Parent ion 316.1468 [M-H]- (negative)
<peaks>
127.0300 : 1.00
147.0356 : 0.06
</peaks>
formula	C17H20FN3O2
smiles	CC1(C)CC(NC(=O)c2cc3nccnc3cc2F)C(C)(C)O1
instrument	Bruker timsTOF Pro 2
collision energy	60 eV
ccs	178.5
